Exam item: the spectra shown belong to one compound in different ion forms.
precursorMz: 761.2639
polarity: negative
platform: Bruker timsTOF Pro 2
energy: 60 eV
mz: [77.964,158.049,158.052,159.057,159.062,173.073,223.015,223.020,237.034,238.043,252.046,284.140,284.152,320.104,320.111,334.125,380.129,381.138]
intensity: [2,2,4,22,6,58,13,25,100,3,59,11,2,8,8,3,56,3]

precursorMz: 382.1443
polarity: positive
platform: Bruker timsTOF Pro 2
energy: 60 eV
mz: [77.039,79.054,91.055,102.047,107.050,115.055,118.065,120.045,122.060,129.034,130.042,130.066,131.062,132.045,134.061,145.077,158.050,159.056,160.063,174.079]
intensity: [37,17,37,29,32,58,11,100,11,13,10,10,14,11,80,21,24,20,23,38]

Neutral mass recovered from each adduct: 381.1356 from 761.2639 as [2M-H]-, 381.1370 from 382.1443 as [M+H]+.
{"formula": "C17H23N3O5S", "fragments": "from the [M+H]+ precursor, 174.079 C10H10N2O+; 160.063 C9H8N2O+; 107.050 C7H7O+; 91.055 C7H7+; 77.039 C6H5+", "smiles": "CCC(C)CC(NS(=O)(=O)c1cnn(-c2ccccc2OC)c1)C(=O)O", "name": "2-[1-(2-methoxyphenyl)-1H-pyrazole-4-sulfonamido]-4-methylhexanoic acid"}
